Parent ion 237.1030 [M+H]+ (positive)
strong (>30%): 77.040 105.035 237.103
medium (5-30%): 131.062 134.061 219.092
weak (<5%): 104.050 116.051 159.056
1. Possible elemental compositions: C15H12N2O (+3.2 ppm), C7H13F5N2O (+3.9 ppm), C9H14F2N2O3 (-6.5 ppm); 12 CHNOPSFCl formulas within 10 ppm
2. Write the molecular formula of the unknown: C15H12N2O
3. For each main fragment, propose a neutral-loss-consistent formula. 131.062 C8H7N2+; 105.035 C7H5O+; 77.040 C6H5+
4. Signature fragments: 105.035 = benzoyl; 77.040 = phenyl
5. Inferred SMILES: O=C(Nc1ccc2[nH]ccc2c1)c1ccccc1
6. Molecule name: N-(1H-indol-5-yl)benzamide
7. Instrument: Bruker timsTOF Pro 2
8. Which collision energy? stepped 20/40/60 eV
9. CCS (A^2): 153.9
